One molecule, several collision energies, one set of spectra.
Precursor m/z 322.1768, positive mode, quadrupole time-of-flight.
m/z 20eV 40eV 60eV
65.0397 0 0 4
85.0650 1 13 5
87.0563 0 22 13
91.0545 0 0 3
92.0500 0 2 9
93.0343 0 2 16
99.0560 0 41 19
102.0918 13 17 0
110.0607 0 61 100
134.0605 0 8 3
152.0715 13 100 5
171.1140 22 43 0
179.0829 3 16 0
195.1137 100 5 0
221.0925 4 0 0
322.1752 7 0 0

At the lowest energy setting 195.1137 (C10H15N2O2+) is the base peak; at the highest, 110.0607 (C6H8NO+) is.
How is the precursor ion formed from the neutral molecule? [M+H]+
Can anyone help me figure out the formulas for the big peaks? 195.1137 C10H15N2O2+, 179.0829 C9H11N2O2+, 171.1140 C8H15N2O2+, 152.0715 C8H10NO2+, 110.0607 C6H8NO+, 102.0918 C5H12NO+, 99.0560 C4H7N2O+, 93.0343 C6H5O+
Provide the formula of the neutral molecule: C16H23N3O4
Structure, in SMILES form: CC(=O)Nc1cccc(OCCNC(=O)NC2CCOCC2)c1
Name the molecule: N-[3-(2-{[(oxan-4-yl)carbamoyl]amino}ethoxy)phenyl]acetamide
